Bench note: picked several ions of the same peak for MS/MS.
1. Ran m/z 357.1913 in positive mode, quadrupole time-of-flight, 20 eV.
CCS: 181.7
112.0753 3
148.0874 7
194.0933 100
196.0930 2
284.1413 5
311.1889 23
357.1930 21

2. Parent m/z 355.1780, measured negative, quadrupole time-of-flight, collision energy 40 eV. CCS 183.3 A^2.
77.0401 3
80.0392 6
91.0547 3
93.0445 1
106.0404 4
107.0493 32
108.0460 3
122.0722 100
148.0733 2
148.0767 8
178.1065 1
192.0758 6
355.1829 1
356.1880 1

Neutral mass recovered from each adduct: 356.1840 from 357.1913 as [M+H]+; 356.1853 from 355.1780 as [M-H]-.
formula: C19H24N4O3
fragments: from the [M-H]- precursor, 148.0767 C9H10NO-, 122.0722 C6H8N3-, 107.0493 C7H7O-, 106.0404 C5H4N3-, 80.0392 C4H4N2-
smiles: CCN(Cc1ccccc1)C(=O)C1CCC(C(=O)O)N1c1cnn(C)c1
